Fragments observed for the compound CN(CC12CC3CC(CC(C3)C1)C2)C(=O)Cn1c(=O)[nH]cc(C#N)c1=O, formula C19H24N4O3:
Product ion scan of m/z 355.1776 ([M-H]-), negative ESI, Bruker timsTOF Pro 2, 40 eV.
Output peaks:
# major
355.178 176.010 133.005
# moderate
312.172 106.016
Collision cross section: 185.7
